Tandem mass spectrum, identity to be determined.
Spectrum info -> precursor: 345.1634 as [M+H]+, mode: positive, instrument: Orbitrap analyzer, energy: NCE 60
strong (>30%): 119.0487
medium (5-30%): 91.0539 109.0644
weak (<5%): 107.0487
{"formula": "C19H24N2O2S", "smiles": "Cc1ccccc1C(=O)NC(C)C(c1cccs1)N1CCOCC1"}
